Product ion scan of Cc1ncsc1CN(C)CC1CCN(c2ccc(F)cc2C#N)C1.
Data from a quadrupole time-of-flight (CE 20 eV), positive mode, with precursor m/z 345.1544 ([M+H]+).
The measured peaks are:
112.022:100.0
189.083:8.9
232.125:8.5
234.141:22.5
345.155:52.4
Ion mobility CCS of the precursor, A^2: 176.2
